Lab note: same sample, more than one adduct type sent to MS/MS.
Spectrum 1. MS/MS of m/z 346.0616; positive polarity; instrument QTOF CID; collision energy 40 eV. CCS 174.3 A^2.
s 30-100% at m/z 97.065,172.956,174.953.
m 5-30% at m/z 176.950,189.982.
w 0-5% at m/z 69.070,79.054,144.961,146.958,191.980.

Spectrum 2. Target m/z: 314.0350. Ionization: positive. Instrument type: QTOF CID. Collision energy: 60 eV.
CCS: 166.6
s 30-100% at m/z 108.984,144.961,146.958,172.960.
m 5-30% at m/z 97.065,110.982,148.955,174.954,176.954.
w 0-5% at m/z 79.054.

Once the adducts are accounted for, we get 345.0543 from 346.0616 as [M+H]+; 345.0539 from 314.0350 as [M+H-CH3OH]+.
{"formula": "C15H17Cl2NO4", "fragments": "from the [M+H]+ precursor, 189.982 C7H6Cl2NO+; 172.956 C7H3Cl2O+; 144.961 C6H3Cl2+; 97.065 C6H9O+; 79.054 C6H7+", "smiles": "COC(=O)C1(CNC(=O)c2cc(Cl)ccc2Cl)CCOCC1"}
